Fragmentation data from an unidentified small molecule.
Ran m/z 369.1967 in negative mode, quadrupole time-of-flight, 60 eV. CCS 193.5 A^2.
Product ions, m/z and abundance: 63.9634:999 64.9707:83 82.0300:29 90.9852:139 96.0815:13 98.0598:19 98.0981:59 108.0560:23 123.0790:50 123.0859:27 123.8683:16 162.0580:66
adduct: [M-H]-
fragments: 162.0580 C6H12NO2S-, 98.0981 C6H12N-, 90.9852 C2H3O2S-, 64.9707 HO2S-, 63.9634 O2S-
formula: C17H30N4O3S
smiles: CC(C)Cn1ncc(NC(=O)N2CCS(=O)(=O)CC(C)C2)c1C(C)C
